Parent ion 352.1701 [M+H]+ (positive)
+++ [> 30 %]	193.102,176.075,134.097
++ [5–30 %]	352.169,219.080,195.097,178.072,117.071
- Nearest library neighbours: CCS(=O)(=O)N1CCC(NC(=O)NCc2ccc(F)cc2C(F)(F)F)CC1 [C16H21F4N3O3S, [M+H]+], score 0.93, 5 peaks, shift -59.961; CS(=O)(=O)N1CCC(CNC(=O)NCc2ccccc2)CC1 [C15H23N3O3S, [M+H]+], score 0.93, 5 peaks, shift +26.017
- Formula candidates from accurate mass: C22H22FNO2 (-1.8 ppm), C17H25N3O3S (+3.3 ppm), C17H25F4NS (-4.4 ppm), C16H24F3NO4 (-8.3 ppm); 46 CHNOPSFCl formulas within 10 ppm
- Composition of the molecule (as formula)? C17H25N3O3S
- Compound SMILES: CS(=O)(=O)N1CCC(CNC(=O)NC2Cc3ccccc3C2)CC1
- Which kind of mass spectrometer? Bruker timsTOF Pro 2
- Energy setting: 20 eV
- CCS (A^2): 181.8
